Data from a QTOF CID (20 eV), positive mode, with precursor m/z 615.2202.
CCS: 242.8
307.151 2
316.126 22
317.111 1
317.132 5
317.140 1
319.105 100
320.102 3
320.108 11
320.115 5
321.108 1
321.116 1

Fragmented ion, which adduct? [2M+Na]+. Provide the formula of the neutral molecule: C17H16N2O3.
